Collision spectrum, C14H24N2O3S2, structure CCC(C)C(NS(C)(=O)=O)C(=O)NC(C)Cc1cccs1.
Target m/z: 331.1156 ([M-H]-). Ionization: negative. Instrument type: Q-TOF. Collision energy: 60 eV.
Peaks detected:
mz 63.9640 | y 69 / mz 78.9739 | y 24 / mz 78.9867 | y 89 / mz 93.9976 | y 56 / mz 96.0046 | y 100 / mz 97.0122 | y 57 / mz 155.1176 | y 5
CCS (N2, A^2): 178.0
